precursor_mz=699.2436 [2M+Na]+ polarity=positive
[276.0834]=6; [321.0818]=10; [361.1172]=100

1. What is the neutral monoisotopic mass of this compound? 338.1267
2. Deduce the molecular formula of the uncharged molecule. C19H18N2O4
3. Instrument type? Bruker timsTOF Pro 2
4. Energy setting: 40 eV
5. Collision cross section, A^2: 259.1
